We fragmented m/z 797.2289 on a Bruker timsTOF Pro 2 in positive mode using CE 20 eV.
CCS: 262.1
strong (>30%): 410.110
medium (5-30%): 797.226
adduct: [2M+Na]+
formula: C20H16F3N3O2
